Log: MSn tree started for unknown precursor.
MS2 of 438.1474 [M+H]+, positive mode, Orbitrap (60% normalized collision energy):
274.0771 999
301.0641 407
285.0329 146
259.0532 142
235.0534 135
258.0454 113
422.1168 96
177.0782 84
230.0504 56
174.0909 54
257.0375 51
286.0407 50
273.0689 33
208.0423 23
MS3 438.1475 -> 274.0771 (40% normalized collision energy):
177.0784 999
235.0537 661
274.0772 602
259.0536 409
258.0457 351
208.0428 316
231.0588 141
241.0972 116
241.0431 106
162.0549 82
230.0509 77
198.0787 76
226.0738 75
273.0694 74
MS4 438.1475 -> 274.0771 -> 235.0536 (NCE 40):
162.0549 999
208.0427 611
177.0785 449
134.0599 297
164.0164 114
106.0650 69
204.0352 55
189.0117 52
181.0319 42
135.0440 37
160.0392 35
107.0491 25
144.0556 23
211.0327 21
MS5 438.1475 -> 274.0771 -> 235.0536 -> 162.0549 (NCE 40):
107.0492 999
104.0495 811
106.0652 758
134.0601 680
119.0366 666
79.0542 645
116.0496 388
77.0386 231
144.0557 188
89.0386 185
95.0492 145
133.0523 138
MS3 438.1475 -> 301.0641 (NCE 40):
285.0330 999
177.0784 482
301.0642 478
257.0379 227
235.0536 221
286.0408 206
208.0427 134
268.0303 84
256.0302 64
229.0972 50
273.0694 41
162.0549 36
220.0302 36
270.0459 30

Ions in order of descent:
C23H24N3O4S+ -(C9H10NO2)-> C14H14N2O2S+ -(C3H3)-> C11H11N2O2S+ -(C2H3NS)-> C9H8NO2+
C23H24N3O4S+ -(C8H11NO)-> C15H13N2O3S+
{"formula": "C23H23N3O4S", "name": "2-[6-(3,4-DIMETHOXYPHENYL)IMIDAZO[2,1-B][1,3]THIAZOL-3-YL]-N-(2-ETHOXYPHENYL)ACETAMIDE", "smiles": "s1cc(CC(=O)Nc2ccccc2OCC)n2cc(-c3ccc(OC)c(OC)c3)nc12"}
